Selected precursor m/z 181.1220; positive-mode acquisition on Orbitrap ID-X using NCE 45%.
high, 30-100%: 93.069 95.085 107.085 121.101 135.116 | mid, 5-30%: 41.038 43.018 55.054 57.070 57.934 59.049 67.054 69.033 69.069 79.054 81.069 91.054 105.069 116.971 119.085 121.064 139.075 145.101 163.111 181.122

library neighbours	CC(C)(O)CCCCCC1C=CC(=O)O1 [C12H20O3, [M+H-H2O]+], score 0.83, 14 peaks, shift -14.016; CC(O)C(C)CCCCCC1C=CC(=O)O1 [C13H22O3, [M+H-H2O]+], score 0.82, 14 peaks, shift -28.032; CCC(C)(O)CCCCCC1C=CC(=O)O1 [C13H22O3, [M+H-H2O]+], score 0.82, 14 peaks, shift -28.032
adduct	[M+H]+
formula	C11H16O2
np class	Terpenoids / Apocarotenoids / Apocarotenoids (β-)
smiles	CC1(C)CCCC2(C)OC(=O)C=C12
name	Dihydroactinidiolide
reported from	Nicotiana tabacum, Vitis vinifera and 4 more
